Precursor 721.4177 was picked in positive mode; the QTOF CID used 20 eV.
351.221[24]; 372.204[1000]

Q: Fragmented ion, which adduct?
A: [2M+Na]+
Q: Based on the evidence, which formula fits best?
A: C22H27N3O
Q: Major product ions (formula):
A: 372.204 C22H27N3NaO+
Q: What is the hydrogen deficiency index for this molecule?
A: 11
